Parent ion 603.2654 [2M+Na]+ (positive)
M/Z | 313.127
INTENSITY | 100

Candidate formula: C14H18N4O3
MS2 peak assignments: 313.127 C14H18N4NaO3+
Instrument: Bruker timsTOF Pro 2
Collision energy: 40 eV
CCS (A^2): 240.5
